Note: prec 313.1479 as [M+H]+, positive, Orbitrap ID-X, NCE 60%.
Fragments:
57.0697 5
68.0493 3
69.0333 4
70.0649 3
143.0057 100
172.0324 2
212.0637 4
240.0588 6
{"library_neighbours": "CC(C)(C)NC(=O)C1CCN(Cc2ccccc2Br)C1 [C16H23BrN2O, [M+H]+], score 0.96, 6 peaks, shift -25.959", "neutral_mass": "312.1405", "candidate_formulas": "C13H25FO5S (-0.2 ppm), C16H22ClFN2O (+0.5 ppm), C14H27ClFO2P (-4.8 ppm); 16 CHNOPSFCl formulas within 5 ppm", "formula": "C16H22ClFN2O", "precursor_ion": "C16H23ClFN2O+", "groups": "amide; tertiary amine; benzene ring; pyrrolidine; aryl fluoride; aryl chloride", "smiles": "CC(C)(C)NC(=O)C1CCN(Cc2c(F)cccc2Cl)C1"}
